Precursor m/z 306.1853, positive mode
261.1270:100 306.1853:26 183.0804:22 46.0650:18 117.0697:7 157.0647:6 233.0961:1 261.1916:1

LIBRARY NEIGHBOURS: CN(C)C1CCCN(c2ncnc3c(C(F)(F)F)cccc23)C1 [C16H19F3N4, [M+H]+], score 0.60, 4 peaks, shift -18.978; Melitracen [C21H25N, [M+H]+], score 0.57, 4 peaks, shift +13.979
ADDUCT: [M+H]+
CANDIDATE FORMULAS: C21H23NO (+0.2 ppm), C11H21F2N7O (+1.5 ppm), C8H22F3N7O2 (-2.2 ppm); 8 CHNOPSFCl formulas within 5 ppm
FORMULA: C21H23NO
SMILES: CN(C)C(CCOc1cccc2ccccc12)c1ccccc1
NAME: Dapoxetine
INSTRUMENT: Orbitrap ID-X
COLLISION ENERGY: NCE 15
